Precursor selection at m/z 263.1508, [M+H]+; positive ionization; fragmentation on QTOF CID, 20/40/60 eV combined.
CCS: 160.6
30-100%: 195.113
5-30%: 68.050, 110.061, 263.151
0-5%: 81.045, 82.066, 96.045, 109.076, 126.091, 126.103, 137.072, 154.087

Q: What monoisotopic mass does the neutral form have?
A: 262.1430
Q: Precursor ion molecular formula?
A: C13H19N4O2+
Q: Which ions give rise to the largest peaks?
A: 195.113 C10H15N2O2+, 110.061 C6H8NO+, 68.050 C4H6N+
Q: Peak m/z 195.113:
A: C10H15N2O2+
Q: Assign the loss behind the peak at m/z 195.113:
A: C3H4N2
Q: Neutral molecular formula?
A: C13H18N4O2
Q: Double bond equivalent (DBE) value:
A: 7
Q: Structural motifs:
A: amide, pyrazole
Q: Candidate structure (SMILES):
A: Cc1noc(C)c1CC(=O)NC(C)Cn1cccn1
Q: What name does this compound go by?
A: 2-(3,5-dimethyl-1,2-oxazol-4-yl)-N-[1-(1H-pyrazol-1-yl)propan-2-yl]acetamide
